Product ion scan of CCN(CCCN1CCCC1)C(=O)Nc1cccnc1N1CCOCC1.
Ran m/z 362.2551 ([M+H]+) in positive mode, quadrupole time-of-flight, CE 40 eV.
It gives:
206.093 | 100
162.067 | 42
112.112 | 12
120.056 | 8
157.170 | 6
86.096 | 5
134.072 | 3
84.081 | 3
Ion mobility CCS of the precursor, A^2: 189.7
